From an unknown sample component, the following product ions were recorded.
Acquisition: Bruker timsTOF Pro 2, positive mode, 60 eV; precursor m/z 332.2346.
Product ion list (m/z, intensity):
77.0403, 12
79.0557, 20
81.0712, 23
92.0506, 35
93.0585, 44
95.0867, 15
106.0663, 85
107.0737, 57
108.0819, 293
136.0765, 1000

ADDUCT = [M+H]+
FORMULA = C19H29N3O2
SMILES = Cc1ccc(CNC(=O)NC2CCCCC23CCCC3)c(=O)n1C
NAME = 1-[(1,6-dimethyl-2-oxo-1,2-dihydropyridin-3-yl)methyl]-3-{spiro[4.5]decan-6-yl}urea
